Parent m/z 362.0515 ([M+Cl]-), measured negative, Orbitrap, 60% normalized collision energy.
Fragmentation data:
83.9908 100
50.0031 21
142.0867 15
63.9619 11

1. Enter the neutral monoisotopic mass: 327.0824
2. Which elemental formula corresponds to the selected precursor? C12H17ClN5O2S2-
3. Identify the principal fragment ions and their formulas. 83.9908 C3H2NS-
4. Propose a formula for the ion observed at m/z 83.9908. C3H2NS-
5. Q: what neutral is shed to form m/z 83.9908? C9H15ClN4O2S
6. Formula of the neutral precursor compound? C12H17N5O2S2
7. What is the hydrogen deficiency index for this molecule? 7
8. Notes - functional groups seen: amide; methoxy
9. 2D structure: COCCc1nsc(NC(C)CNC(=O)c2ccsn2)n1
